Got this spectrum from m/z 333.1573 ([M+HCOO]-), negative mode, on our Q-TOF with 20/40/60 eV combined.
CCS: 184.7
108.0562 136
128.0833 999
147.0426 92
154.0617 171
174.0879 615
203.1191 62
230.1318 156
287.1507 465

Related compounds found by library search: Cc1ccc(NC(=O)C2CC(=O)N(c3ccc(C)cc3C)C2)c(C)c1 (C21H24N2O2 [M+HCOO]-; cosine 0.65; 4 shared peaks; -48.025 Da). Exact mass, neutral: 288.1586. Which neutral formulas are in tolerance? C7H22ClFN8O (+0.6 ppm), C10H23F3N4S (-1.6 ppm), C15H20N4O2 (+1.6 ppm), C12H24ClF3N2 (+3.8 ppm), C10H21ClN8 (+4.6 ppm); 14 CHNOPSFCl formulas within 10 ppm. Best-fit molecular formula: C15H20N4O2. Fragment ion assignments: 287.1507 C15H19N4O2-; 154.0617 C6H8N3O2-; 128.0833 C5H10N3O-.
